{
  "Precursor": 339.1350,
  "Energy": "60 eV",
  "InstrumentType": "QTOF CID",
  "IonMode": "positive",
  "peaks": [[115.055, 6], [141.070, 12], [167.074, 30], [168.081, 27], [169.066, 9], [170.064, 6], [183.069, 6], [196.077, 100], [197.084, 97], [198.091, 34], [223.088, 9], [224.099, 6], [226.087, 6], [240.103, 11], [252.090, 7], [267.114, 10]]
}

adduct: [M+H]+
formula: C19H18N2O4
groups: carboxylic acid, amide, benzene ring, pyridine
smiles: O=C(NC1CC(C(=O)O)C1)c1cncc(-c2ccc3c(c2)CCO3)c1
